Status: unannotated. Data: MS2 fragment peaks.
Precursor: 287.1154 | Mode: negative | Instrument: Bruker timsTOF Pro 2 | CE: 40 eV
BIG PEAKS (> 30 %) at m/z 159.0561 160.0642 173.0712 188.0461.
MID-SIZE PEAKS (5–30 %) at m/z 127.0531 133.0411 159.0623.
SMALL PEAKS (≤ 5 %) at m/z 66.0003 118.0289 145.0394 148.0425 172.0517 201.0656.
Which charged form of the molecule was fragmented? [M-H]-
Neutral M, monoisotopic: 288.1222
Parent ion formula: C14H15N4O3-
Fragment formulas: 173.0712 C10H9N2O-, 160.0642 C9H8N2O-, 159.0561 C9H7N2O-, 145.0394 C8H5N2O-, 133.0411 C7H5N2O-, 127.0531 C5H7N2O2-, 66.0003 C3NO-
What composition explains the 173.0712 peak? C10H9N2O-
Interpret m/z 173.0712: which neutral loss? C4H6N2O2
Formula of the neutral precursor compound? C14H16N4O3
DBE: 9
Which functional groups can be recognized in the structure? methoxy, nitrile, pyridine
Assigned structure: COCc1noc(CCc2c(C)[nH]c(=O)c(C#N)c2C)n1
